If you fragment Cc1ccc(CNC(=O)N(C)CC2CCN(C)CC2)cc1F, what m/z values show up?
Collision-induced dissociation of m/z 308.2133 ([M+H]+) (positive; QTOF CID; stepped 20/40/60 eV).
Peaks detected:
82.065 3% = C5H8N+, 83.073 3% = C5H9N+, 84.081 2% = C5H10N+, 110.097 4% = C7H12N+, 112.113 100% = C7H14N+
123.061 10% = C8H8F+, 143.155 18% = C8H19N2+, 308.214 37% = C17H27FN3O+
